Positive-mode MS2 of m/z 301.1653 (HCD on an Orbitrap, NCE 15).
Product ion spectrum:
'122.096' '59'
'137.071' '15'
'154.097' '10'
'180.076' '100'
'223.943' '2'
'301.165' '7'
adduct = [M+H]+
formula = C16H20N4O2
rdbe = 9
groups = urea; benzene ring
smiles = Cc1ccc(NC(=O)NCCCn2ncccc2=O)c(C)c1
